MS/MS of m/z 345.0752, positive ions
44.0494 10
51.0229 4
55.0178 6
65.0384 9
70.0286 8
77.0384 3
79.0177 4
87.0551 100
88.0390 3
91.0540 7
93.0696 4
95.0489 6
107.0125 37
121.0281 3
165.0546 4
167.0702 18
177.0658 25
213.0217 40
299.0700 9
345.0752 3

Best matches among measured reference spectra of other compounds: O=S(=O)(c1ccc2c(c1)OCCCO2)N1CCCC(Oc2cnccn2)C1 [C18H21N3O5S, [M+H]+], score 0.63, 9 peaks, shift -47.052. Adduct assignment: [M+H]+. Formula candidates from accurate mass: C13H16N2O7S (+0.3 ppm), C15H13N4O4P (+1.4 ppm), C12H18ClFO8 (+1.5 ppm), C10H17FN2O8S (-3.0 ppm), C7H17F4N4O3PS (-4.6 ppm); 57 CHNOPSFCl formulas within 5 ppm. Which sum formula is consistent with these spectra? C13H16N2O7S. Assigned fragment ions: 299.0700 C12H15N2O5S+, 213.0217 C9H9O4S+, 107.0125 C6H3O2+, 91.0540 C7H7+, 87.0551 C3H7N2O+, 70.0286 C3H4NO+, 65.0384 C5H5+, 44.0494 C2H6N+. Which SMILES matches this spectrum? NC(=O)CC(NS(=O)(=O)c1ccc2c(c1)OCCCO2)C(=O)O. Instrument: Orbitrap ID-X, MSn scans merged into one pseudo-MS2. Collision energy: stepped or merged NCE 15/20/40/60.
